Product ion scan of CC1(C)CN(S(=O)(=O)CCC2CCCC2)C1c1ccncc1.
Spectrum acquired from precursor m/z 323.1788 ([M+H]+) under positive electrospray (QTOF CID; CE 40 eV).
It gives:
**Big peaks (30-100%)** 79.042, 80.049, 105.045, 106.053, 134.097, 147.092, 161.108, 267.116
**Mid-size peaks (5-30%)** 93.058, 107.060, 119.064, 120.069, 120.081, 132.081, 133.077, 144.081, 145.078, 146.085, 323.179
